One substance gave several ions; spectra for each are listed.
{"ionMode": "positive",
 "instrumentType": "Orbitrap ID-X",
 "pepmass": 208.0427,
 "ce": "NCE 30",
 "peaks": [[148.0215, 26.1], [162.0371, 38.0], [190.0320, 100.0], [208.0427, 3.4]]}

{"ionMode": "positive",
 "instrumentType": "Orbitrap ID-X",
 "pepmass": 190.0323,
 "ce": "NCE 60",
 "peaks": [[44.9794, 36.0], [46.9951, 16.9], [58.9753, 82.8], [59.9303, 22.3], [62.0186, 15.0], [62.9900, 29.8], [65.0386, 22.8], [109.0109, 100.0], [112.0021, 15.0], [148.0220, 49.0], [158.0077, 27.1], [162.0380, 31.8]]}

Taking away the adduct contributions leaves 207.0354 from 208.0427 as [M+H]+; 207.0356 from 190.0323 as [M+H-H2O]+.
Q: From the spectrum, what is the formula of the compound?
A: C10H9NO2S
Q: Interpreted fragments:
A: from the [M+H]+ precursor, 190.0320 C10H8NOS+; 162.0371 C9H8NS+; 148.0215 C8H6NS+
Q: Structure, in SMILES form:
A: O=C(O)CCc1nc2ccccc2s1
